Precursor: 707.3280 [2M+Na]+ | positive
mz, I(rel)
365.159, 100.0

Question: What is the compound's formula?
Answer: C18H22N4O3
Question: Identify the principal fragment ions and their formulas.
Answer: 365.159 C18H22N4NaO3+
Question: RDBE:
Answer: 10
Question: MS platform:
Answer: Bruker timsTOF Pro 2
Question: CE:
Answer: 20/40/60 eV combined
Question: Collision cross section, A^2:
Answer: 271.3
